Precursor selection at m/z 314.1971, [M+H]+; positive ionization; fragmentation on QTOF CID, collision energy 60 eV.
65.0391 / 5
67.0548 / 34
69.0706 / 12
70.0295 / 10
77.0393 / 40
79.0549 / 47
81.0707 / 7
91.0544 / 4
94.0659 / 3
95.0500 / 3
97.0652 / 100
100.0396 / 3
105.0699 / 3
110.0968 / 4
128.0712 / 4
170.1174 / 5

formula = C16H27NO5
smiles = C1N(C(=O)C2(COC)CCOCC2)CCOC12CCOCC2
